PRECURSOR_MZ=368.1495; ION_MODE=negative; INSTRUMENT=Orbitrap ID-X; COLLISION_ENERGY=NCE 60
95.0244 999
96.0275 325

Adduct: [M+Cl]-
Neutral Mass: 333.1801
Formula: C16H23N5O3
Groups: alcohol, imidazole, pyrimidine
Name: 8-(2-hydroxyethyl)-3-isopentyl-1,7-dimethyl-1H-imidazo[2,1-f]purine-2,4(3H,8H)-dione
Smiles: c1(=O)c2c(nc3n(CCO)c(C)cn23)n(C)c(=O)n1CCC(C)C
